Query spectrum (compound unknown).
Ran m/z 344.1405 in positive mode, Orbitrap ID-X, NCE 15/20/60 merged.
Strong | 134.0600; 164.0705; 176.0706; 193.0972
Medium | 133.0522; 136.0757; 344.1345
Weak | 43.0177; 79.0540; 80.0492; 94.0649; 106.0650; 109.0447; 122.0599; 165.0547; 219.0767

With [M+H]+ as the ion type, we get M = 344.1405 - 1.0073 = 343.1332.
Taking C18H18FN3O3 from the 31 candidates at 5 ppm (0.0 ppm error, RDBE 11).
Working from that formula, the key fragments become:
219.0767 C11H11N2O3+, loss of C7H8FN
193.0972 C10H13N2O2+, loss of C8H6FNO
176.0706 C10H10NO2+, loss of C8H9FN2O
164.0705 C9H10NO2+, loss of C9H9FN2O
136.0757 C8H10NO+, loss of C10H9FN2O2
134.0600 C8H8NO+, loss of C10H11FN2O2
133.0522 C8H7NO+, loss of C10H12FN2O2
106.0650 C7H8N+, loss of C11H11FN2O3
79.0540 C6H7+, loss of C12H12FN3O3
Parts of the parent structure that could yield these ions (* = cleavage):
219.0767 *C(=O)NCc1ccc(-c2c(C)noc2C)o1
193.0972 *NCc1ccc(-c2c(C)noc2C)o1
176.0706 *Cc1ccc(-c2c(C)noc2C)o1
164.0705 *c1ccc(-c2c(C)noc2C)o1
The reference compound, Cc1noc(C)c1-c1ccc(CNC(=O)NCc2ccc(F)cc2)o1, has the formula C18H18FN3O3.
